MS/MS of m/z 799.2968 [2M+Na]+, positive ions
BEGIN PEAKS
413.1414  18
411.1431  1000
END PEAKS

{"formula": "C22H20N4O3", "fragments": "411.1431 C22H20N4NaO3+", "instrument": "Bruker timsTOF Pro 2", "collision_energy": "20 eV", "ccs": "285.3"}
